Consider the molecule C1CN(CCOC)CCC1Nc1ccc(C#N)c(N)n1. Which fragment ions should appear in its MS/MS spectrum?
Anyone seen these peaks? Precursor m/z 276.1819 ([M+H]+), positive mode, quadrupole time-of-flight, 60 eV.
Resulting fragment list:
dominant: 84.0806 / 98.0966 / 82.0644 / 96.0809 / 110.0947 / 68.0489. intermediate: 88.0767 / 142.1227 / 118.0426 / 114.0919 / 91.0306 / 111.1031.
CCS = 167.4
